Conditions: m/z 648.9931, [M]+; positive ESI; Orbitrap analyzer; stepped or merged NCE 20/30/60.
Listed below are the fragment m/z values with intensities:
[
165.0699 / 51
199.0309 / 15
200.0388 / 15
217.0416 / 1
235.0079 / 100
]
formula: C31H23Cl6N2O+
name: Calmidazolium
smiles: c1(COC(C[n+]2ccn(C(c3ccc(Cl)cc3)c3ccc(Cl)cc3)c2)c2ccc(Cl)cc2Cl)ccc(Cl)cc1Cl
